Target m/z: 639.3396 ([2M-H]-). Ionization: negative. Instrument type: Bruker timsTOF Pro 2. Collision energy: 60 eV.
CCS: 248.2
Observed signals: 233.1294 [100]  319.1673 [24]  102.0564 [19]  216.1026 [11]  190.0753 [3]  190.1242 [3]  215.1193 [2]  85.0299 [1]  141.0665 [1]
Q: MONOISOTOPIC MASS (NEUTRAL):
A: 320.1736
Q: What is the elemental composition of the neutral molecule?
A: C17H24N2O4
Q: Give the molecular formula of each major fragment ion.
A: 319.1673 C17H23N2O4-; 233.1294 C13H17N2O2-; 216.1026 C13H14NO2-; 190.0753 C10H10N2O2-; 102.0564 C4H8NO2-
Q: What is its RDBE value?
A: 7
Q: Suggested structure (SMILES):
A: Cc1cccc(C(=O)NC(C(=O)NCC(C)C(=O)O)C(C)C)c1
